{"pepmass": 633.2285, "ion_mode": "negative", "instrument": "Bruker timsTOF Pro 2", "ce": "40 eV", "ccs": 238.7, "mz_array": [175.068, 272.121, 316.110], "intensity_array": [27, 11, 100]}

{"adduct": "[2M-H]-", "formula": "C16H16FN3O3", "groups": "carboxylic acid, amide, benzene ring, pyrazole, aryl fluoride", "smiles": "Cc1cn(-c2ccc(F)cc2)nc1C(=O)NC(C(=O)O)C1CC1", "name": "2-cyclopropyl-2-{[1-(4-fluorophenyl)-4-methyl-1H-pyrazol-3-yl]formamido}acetic acid"}
